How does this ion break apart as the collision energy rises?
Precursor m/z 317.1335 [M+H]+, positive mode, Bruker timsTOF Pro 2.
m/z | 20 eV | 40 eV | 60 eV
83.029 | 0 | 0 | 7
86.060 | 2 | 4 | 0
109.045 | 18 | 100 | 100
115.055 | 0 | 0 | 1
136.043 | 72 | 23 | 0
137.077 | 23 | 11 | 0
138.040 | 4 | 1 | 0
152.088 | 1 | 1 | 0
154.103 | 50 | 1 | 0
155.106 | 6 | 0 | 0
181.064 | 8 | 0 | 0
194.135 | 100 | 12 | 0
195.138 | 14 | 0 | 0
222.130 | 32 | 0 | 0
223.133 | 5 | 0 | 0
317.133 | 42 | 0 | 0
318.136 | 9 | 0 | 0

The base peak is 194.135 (C12H17FN+) when the collision energy is low and 109.045 (C7H6F+) when it is high.
fragments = 222.130 C13H17FNO+, 194.135 C12H17FN+, 154.103 C9H13FN+, 137.077 C9H10F+, 136.043 C4H10NO2S+, 109.045 C7H6F+
formula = C14H21FN2O3S
smiles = CC(Cc1ccccc1F)NC(=O)C(C)(C)NS(C)(=O)=O
name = N-[1-(2-fluorophenyl)propan-2-yl]-2-methanesulfonamido-2-methylpropanamide
